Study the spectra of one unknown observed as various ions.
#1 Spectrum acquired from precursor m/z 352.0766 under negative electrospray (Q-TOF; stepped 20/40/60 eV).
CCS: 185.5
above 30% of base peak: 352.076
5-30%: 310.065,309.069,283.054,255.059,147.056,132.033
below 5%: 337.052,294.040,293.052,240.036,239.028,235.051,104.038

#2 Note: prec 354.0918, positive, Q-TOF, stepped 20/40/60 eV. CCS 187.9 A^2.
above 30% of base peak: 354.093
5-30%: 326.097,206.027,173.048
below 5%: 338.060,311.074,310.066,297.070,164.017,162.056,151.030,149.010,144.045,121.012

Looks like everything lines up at 353.0839 from 352.0766 as [M-H]-; 353.0845 from 354.0918 as [M+H]+ neutral.
{"formula": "C18H15N3O3S", "fragments": "from the [M-H]- precursor, 310.065 C16H12N3O2S-; 309.069 C17H13N2O2S-; 293.052 C17H11NO2S-; 283.054 C15H11N2O2S-; 255.059 C14H11N2OS-", "smiles": "COc1cccc(Nc2nc(-c3ccc4c(c3)NC(=O)CO4)cs2)c1"}
